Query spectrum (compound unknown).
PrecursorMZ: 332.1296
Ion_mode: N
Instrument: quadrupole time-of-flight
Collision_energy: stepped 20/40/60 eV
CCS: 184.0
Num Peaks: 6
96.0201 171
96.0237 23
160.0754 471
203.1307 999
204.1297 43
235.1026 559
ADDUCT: [M-H]-
FRAGMENTS: 235.1026 C11H15N4S-; 203.1307 C11H15N4-; 96.0201 C3H2N3O-
FORMULA: C14H19N7OS
RDBE: 9
GROUPS: thioether, pyrimidine
SMILES: CCCCc1c(C)nc2nc(SCc3nc(=O)[nH][nH]3)nn2c1C
